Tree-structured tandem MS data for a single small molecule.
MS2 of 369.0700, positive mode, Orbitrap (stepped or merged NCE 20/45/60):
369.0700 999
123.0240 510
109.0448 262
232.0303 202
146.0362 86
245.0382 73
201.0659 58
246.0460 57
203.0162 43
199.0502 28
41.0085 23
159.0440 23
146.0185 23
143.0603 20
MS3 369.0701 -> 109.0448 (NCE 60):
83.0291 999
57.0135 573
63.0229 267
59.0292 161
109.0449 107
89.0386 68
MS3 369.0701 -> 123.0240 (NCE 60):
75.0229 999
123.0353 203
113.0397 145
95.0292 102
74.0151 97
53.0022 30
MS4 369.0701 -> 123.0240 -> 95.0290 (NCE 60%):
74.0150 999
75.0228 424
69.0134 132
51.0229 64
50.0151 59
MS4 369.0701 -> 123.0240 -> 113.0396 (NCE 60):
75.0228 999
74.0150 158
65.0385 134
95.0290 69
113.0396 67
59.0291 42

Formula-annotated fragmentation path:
C19H14FN2O3S+ -(C12H8N2O3S)-> C7H6F+
C19H14FN2O3S+ -(C12H10N2O2S)-> C7H4FO+ -(CO)-> C6H4F+
Adduct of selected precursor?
[M+H]+
So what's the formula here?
C19H13FN2O3S
Proposed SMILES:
O1COc2cc(-c3ccc(SCC(=O)c4ccc(F)cc4)nn3)ccc21
